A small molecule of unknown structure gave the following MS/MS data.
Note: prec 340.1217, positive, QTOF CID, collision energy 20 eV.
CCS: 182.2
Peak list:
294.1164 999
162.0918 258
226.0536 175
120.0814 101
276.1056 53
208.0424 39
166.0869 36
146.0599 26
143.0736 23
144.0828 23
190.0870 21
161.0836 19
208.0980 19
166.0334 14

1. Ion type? [M+H]+
2. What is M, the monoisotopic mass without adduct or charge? 339.1140
3. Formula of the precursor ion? C16H22NO5S+
4. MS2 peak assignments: 294.1164 C15H20NO3S+; 276.1056 C15H18NO2S+; 226.0536 C10H12NO3S+; 208.0424 C10H10NO2S+; 166.0869 C9H12NO2+; 162.0918 C10H12NO+; 120.0814 C8H10N+
5. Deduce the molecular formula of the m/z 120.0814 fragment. C8H10N+
6. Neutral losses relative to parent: CH2O2 (formic acid (or H2O + CO)) to 294.1164
7. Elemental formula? C16H21NO5S
8. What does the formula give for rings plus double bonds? 7
9. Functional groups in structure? carboxylic acid; amide; benzene ring
10. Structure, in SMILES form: CC(C(=O)O)c1cccc(NC(=O)CS(=O)(=O)C2CCCC2)c1
